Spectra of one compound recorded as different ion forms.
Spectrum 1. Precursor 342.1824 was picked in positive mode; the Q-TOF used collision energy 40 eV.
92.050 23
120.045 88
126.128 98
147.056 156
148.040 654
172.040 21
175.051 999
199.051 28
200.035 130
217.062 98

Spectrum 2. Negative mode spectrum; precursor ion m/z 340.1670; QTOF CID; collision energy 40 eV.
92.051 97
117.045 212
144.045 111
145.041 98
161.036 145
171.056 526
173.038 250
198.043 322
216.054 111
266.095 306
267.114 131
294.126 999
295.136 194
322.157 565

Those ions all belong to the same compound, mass 341.1751 from 342.1824 as [M+H]+, 341.1743 from 340.1670 as [M-H]-.
formula	C19H23N3O3
fragments	from the [M-H]- precursor, 322.157 C19H20N3O2-, 294.126 C17H16N3O2-, 266.095 C15H12N3O2-, 198.043 C11H6N2O2-, 171.056 C10H7N2O-
smiles	O=C1NC(CC(=O)N(C2CCC2)C2CCC2)C(=O)Nc2ccccc21
